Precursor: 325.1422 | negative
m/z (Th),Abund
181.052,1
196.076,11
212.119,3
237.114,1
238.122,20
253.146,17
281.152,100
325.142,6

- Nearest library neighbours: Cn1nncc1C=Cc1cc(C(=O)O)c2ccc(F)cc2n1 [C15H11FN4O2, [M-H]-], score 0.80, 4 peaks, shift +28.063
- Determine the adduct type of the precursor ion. [M-H]-
- Write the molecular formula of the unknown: C16H18N6O2
- Note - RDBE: 11
- Candidate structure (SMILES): CCC(C)n1ncc2c(C(=O)O)cc(C=Cc3cn(C)nn3)nc21
- Which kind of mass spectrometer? Bruker timsTOF Pro 2
- Energy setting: 20 eV
- CCS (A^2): 268.3
